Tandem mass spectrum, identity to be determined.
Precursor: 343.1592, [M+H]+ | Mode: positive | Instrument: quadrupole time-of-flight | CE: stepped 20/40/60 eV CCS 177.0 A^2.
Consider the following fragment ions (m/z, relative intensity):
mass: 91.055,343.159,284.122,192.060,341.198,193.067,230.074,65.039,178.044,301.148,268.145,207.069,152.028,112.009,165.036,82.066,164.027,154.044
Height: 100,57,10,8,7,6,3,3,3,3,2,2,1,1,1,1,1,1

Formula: C18H22N4OS
Groups: amide, aniline nitrogen, thioether, benzene ring, piperidine
Smiles: CC(=O)NC1CCN(c2cncc(SCc3ccccc3)n2)CC1
